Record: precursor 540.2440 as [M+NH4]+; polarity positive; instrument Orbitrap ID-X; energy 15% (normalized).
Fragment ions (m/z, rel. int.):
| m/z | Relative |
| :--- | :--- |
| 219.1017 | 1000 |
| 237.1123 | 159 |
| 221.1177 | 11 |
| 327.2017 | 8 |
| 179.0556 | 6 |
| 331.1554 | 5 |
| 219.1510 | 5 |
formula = C26H34O11
smiles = COc1cc(C2c3cc(O)c(OC)cc3CC(COC3OC(CO)C(O)C(O)C3O)C2CO)ccc1O
